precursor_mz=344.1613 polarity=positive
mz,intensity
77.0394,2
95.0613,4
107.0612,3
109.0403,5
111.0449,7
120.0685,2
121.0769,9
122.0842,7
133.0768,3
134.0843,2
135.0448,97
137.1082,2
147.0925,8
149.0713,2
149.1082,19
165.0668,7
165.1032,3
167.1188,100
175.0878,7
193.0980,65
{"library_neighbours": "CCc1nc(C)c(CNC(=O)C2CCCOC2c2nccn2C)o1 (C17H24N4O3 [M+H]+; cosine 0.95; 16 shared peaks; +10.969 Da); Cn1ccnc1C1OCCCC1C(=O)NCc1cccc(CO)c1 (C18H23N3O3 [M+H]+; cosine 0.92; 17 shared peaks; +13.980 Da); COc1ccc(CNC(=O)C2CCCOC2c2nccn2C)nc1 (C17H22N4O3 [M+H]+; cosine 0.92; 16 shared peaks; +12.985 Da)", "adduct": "[M+H]+", "neutral_mass": "343.1532", "formula": "C18H21N3O4", "diagnostic_ions": "135.0448 = methylenedioxybenzyl or methoxybenzoyl", "name": "(2R,3R)-N-[(1,3-dioxaindan-5-yl)methyl]-2-(1-methyl-1H-imidazol-2-yl)oxane-3-carboxamide", "smiles": "Cn1ccnc1C1OCCCC1C(=O)NCc1ccc2c(c1)OCO2", "instrument": "Bruker timsTOF Pro 2", "collision_energy": "40 eV", "ccs": "179.3"}
